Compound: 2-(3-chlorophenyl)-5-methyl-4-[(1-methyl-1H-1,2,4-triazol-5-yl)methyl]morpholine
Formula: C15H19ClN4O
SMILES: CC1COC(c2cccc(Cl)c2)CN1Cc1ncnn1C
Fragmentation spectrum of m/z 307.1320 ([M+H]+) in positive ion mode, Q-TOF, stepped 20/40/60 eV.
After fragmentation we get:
103.0547   7.9
125.0160   9.6
130.0661   7.2
139.0316   8.0
194.0739   24.0
224.0850   100.0
307.1330   9.5
Ion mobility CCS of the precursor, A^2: 174.9
